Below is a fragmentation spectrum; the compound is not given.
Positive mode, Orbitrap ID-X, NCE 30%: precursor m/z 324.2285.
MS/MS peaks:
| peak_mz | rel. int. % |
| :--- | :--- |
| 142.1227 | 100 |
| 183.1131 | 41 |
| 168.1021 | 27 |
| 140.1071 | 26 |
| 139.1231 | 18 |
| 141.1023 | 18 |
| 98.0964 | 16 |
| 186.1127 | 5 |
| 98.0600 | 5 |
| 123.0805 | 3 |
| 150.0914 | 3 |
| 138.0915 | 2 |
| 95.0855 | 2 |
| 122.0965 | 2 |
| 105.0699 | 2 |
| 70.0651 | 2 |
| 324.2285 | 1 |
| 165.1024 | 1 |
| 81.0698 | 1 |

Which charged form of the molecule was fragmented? [M+H]+. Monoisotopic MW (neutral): 323.2209. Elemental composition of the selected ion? C17H30N3O3+. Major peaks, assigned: 183.1131 C9H15N2O2+, 168.1021 C9H14NO2+, 142.1227 C8H16NO+, 140.1071 C8H14NO+, 139.1231 C8H15N2+. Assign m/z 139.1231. C8H15N2+. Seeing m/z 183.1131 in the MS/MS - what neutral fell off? C8H15NO. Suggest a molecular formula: C17H29N3O3. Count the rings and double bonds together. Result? 5. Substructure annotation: amide, urea, piperidine, pyrrolidine. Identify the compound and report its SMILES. CC(=O)N1CCC(NC(=O)N2CCC(C3CCOC3)C2)C(C)C1.
